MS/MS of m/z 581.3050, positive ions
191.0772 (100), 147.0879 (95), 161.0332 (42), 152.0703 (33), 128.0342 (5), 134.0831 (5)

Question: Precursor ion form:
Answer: [2M+Na]+
Question: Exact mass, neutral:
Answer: 279.1583
Question: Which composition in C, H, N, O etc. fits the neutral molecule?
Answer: C14H21N3O3
Question: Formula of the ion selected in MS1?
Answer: C28H42N6NaO6+
Question: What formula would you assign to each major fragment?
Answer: 152.0703 C8H10NO2+; 128.0342 C5H6NO3+
Question: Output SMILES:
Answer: Cc1nn(C)c(C)c1CC(=O)N(CC(=O)O)CC1CC1
Question: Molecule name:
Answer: 2-[N-(cyclopropylmethyl)-2-(1,3,5-trimethyl-1H-pyrazol-4-yl)acetamido]acetic acid
Question: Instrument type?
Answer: Bruker timsTOF Pro 2
Question: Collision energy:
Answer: 60 eV
Question: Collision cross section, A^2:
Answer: 228.4
